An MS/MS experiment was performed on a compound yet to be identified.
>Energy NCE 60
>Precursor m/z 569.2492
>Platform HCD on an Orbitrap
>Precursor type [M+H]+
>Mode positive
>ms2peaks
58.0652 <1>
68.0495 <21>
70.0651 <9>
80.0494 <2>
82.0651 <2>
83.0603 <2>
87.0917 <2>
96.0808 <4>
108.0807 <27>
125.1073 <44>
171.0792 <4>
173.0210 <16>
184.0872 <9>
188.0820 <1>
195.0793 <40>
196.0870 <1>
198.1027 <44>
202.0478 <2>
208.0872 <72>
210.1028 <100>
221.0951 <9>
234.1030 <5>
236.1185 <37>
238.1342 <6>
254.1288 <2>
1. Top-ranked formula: C29H31F3N6O3
2. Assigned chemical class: Benzenoids > Benzene and substituted derivatives > Benzoic acids and derivatives
3. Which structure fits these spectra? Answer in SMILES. C1CC(NC2CCC(O)(c3ccc(-c4ncccn4)cn3)CC2)CN1C(=O)CNC(=O)c1cccc(C(F)(F)F)c1
